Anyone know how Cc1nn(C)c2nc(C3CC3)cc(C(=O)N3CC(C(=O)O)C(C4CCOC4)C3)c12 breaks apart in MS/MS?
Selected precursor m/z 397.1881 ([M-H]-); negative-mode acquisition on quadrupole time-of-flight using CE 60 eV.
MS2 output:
Product m/z = 104.0362 115.0294 116.0512 143.0606 145.0771 171.0801 172.0771 186.1032 209.0825
int = 0.04 0.12 0.03 0.11 0.02 0.98 0.04 1.00 0.03
assignment = - - [C8H6N-] [C9H7N2-] - - - [C11H12N3-] -
Collision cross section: 214.0
